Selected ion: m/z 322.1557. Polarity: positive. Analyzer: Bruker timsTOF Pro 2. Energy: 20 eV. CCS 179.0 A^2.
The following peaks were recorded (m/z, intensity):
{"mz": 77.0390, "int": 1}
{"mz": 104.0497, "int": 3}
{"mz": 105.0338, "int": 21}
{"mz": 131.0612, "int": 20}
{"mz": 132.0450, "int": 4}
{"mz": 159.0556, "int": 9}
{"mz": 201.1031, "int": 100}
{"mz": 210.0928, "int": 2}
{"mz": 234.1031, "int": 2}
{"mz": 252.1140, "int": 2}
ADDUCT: [M+H]+
FORMULA: C19H19N3O2
SMILES: CCCc1nc(C(NC(=O)c2ccccc2)c2ccccc2)no1
NAME: N-[phenyl(5-propyl-1,2,4-oxadiazol-3-yl)methyl]benzamide
